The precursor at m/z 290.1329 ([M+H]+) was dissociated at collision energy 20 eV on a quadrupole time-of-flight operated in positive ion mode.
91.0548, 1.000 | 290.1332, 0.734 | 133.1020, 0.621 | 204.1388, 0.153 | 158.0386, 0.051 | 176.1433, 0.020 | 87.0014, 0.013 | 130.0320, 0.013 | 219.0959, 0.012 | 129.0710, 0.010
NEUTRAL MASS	289.1249
FORMULA	C15H19N3OS
FRAGMENTS	204.1388 C13H18NO+, 133.1020 C10H13+, 91.0548 C7H7+
DIAGNOSTIC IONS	91.0548 = benzyl/tropylium
GROUPS	amide; benzene ring
SMILES	CCC(Cc1ccccc1)N(CC)C(=O)c1cnns1
